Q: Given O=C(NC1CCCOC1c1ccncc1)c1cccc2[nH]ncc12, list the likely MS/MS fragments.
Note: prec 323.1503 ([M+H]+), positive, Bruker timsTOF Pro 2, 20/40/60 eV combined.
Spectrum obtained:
TALL (above 30% of base peak) | 162.093 [C10H12NO+],134.061 [C8H8NO+]
MEDIUM (5-30%) | 106.066 [C7H8N+]
SHORT (below 5%) | 323.152 [C18H19N4O2+]
Collision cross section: 178.8
